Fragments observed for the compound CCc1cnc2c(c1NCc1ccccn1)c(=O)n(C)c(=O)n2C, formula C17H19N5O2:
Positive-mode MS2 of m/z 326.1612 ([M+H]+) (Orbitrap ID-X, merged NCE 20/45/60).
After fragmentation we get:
326.1610 ; intensité 100 "C17H20N5O2+"
110.0597 ; intensité 26
220.1080 ; intensité 7 "C11H14N3O2+"
92.0492 ; intensité 7 "C6H6N+"
163.0864 ; intensité 7
65.0383 ; intensité 7
233.1033 ; intensité 6 "C11H13N4O2+"
107.0601 ; intensité 5 "C6H7N2+"
241.1447 ; intensité 5
247.1189 ; intensité 4 "C12H15N4O2+"
190.0973 ; intensité 4 "C10H12N3O+"
80.0492 ; intensité 4 "C5H6N+"
219.0876 ; intensité 3 "C10H11N4O2+"
162.1024 ; intensité 2 "C9H12N3+"
136.0755 ; intensité 2
